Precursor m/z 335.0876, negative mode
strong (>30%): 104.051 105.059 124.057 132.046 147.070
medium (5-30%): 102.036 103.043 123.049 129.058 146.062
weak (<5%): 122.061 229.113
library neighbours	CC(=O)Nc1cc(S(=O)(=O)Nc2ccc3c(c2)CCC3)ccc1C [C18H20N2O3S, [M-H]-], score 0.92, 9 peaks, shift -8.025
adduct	[M-H]-
neutral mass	336.0944
formula	C16H17FN2O3S
fragments	132.046 C8H6NO-; 129.058 C9H7N-; 124.057 C7H7FN-
smiles	CC(=O)Nc1cc(S(=O)(=O)Nc2ccc(C)c(F)c2)ccc1C
instrument	Bruker timsTOF Pro 2
collision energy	60 eV
ccs	176.6
